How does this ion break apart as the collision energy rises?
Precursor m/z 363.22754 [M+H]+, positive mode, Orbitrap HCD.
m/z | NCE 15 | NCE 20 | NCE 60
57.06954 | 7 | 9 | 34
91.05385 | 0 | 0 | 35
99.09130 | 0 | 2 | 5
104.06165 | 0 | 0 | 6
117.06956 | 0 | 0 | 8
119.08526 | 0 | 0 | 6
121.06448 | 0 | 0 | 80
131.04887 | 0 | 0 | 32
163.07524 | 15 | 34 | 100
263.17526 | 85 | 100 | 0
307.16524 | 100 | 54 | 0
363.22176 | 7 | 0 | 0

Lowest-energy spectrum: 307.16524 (C16H23N2O4+) on top. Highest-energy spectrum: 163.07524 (C10H11O2+) on top.
FRAGMENTS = 307.16524 C16H23N2O4+; 263.17526 C15H23N2O2+; 163.07524 C10H11O2+; 131.04887 C9H7O+; 121.06448 C8H9O+; 91.05385 C7H7+; 57.06954 C4H9+
FORMULA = C20H30N2O4
SMILES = COC(=O)Cc1ccc(CN2CCN(C(=O)OC(C)(C)C)C(C)C2)cc1
